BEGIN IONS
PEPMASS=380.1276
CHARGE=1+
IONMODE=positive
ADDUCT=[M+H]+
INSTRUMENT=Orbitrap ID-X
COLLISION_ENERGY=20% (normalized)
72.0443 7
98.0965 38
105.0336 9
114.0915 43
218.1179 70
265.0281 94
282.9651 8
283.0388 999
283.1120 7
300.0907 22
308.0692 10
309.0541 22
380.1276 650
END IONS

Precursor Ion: C17H22N3O5S+
Formula: C17H21N3O5S
Smiles: S(=O)(=O)(Nc1cc(C)on1)c1cccc(C(=O)N2CCOCC(C)C2)c1
